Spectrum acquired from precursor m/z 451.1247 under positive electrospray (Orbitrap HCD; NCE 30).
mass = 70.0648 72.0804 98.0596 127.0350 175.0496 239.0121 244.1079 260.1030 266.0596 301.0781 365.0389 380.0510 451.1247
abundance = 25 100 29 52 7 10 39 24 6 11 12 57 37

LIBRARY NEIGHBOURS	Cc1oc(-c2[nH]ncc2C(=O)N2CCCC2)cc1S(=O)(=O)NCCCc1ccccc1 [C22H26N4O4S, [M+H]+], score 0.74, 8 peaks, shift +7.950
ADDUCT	[M+H]+
CANDIDATE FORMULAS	C20H20F2N4O4S (+0.2 ppm), C21H24FN2O4PS (-0.9 ppm), C18H22F3N2O6P (+1.5 ppm), C19H18N10S2 (+3.8 ppm); 163 CHNOPSFCl formulas within 5 ppm
FORMULA	C20H20F2N4O4S
DIAGNOSTIC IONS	70.0648 = pyrrolinium (proline/pyrrolidine immonium)
GROUPS	amide; sulfonamide; benzene ring; pyrrolidine; furan; pyrazole; aryl fluoride
SMILES	Cc1oc(-c2[nH]ncc2C(=O)N2CCCC2)cc1S(=O)(=O)NCc1cc(F)ccc1F
NAME	N-[(2,5-DIFLUOROPHENYL)METHYL]-2-METHYL-5-[4-(PYRROLIDINE-1-CARBONYL)-1H-PYRAZOL-5-YL]FURAN-3-SULFONAMIDE
